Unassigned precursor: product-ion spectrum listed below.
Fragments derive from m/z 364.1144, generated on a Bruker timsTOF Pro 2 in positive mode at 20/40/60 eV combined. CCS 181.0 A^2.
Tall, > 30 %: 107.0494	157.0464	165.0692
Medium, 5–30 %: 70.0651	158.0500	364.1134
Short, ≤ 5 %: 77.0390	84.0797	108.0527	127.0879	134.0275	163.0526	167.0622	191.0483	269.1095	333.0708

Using [M+H]+, the arithmetic 364.1144 - 1.0073 gives 363.1071 Da for M.
formula_candidates=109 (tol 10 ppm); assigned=C14H19F2N3O4S; error=+1.9 ppm; rdbe=6
Top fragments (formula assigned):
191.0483 C6H11N2O3S+, loss of C8H9F2NO
165.0692 C5H13N2O2S+, loss of C9H7F2NO2
157.0464 C8H7F2O+, loss of C6H13N3O3S
107.0494 C7H7O+, loss of C7H13F2N3O3S; hydroxybenzyl
70.0651 C4H8N+, loss of C10H12F2N2O4S; pyrrolinium (proline/pyrrolidine immonium)
Candidate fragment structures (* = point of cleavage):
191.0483 *C(=O)N1CCC(S(=O)(=O)NC)C1
165.0692 *N1CCC(S(=O)(=O)NC)C1
157.0464 *Cc1ccc(OC(F)F)cc1
107.0494 *Cc1ccc(O*)cc1
The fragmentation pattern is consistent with CNS(=O)(=O)C1CCN(C(=O)NCc2ccc(OC(F)F)cc2)C1, formula C14H19F2N3O4S.
